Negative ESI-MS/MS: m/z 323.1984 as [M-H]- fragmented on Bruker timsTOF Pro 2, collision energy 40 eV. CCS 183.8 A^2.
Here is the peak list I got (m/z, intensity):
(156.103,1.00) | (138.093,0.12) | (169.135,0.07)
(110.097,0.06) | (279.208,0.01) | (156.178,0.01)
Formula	C17H28N2O4
Smiles	O=C(O)CCC1CCCCN1C(=O)CN1CCCCCCC1=O
